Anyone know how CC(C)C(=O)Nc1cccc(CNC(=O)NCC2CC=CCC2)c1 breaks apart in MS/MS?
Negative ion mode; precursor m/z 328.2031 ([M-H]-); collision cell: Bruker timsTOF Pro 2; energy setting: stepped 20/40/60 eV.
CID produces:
abundant (30-100%):
328.204; 191.119; 217.099
less abundant (5-30%):
121.077
low abundance (0-5%):
175.100; 147.057
CCS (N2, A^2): 181.0
